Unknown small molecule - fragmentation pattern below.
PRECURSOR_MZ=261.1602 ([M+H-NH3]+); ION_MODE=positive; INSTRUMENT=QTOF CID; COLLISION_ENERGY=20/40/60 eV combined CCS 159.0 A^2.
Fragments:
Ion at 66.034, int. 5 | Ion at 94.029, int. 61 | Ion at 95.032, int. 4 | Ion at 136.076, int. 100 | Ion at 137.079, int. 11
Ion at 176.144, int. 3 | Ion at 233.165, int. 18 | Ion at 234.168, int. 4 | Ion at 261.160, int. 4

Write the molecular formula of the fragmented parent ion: C15H21N2O2+. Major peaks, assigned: 233.165 C14H21N2O+; 136.076 C8H10NO+; 94.029 C5H4NO+. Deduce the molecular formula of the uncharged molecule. C15H23N3O2. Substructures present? amide. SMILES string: C(=O)(c1cccn1C(C)C)N(C)C1(C(N)=O)CCCC1. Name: N-(1-carbamoylcyclopentyl)-N-methyl-1-(propan-2-yl)-1H-pyrrole-2-carboxamide.
